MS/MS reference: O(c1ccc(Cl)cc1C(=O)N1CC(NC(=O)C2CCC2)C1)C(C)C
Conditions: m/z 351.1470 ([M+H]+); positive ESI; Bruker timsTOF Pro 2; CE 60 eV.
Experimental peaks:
TALL, above 30% of base peak:
154.990 126.995 99.000
MEDIUM, 5-30%:
179.026
SHORT, below 5%:
72.984
Ion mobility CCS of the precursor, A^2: 183.5
